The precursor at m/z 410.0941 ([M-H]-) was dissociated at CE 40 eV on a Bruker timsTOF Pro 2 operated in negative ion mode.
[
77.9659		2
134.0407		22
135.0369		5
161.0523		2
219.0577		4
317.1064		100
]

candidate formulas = C16H18FN5O5S (+0.3 ppm), C19H15ClFN7O (+0.8 ppm), C13H25ClF3N3O2S2 (-3.7 ppm); 201 CHNOPSFCl formulas within 10 ppm
formula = C16H18FN5O5S
fragments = 317.1064 C15H14FN4O3-; 219.0577 C11H8FN2O2-
smiles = c1(-n2nc(C(=O)N3CCN(S(N)(=O)=O)CC3)c(=O)cc2OC)ccc(F)cc1
name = 4-[1-(4-fluorophenyl)-6-methoxy-4-oxo-1,4-dihydropyridazine-3-carbonyl]piperazine-1-sulfonamide
